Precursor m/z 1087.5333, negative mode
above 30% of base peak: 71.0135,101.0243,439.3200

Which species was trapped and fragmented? [M+HCOO]-. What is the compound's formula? C52H82O21. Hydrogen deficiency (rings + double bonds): 12. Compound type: Prenol lipids / Terpene glycosides. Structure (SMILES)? C(O)C1OC(OC(=O)C23CCC(=C)CC2C2=CCC4C5(C)CCC(OC6OC(CO)C(OC7OC(C)C(O)C(O)C7O)C(OC7OCC(O)C(O)C7O)C6O)C(C)(C)C5CCC4(C)C2(C)CC3)C(O)C(O)C1O. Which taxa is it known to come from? Euptelea polyandra. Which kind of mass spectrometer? Orbitrap ID-X. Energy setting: 60% (normalized).
